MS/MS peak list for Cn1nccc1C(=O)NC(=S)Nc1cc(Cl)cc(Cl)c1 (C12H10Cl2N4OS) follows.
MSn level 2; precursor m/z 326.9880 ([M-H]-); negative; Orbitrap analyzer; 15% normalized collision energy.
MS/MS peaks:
41.9979(6) "CNO-"
57.9750(6)
124.0509(100) "C5H6N3O-"
268.0051(17)
326.9886(6) "C12H9Cl2N4OS-"
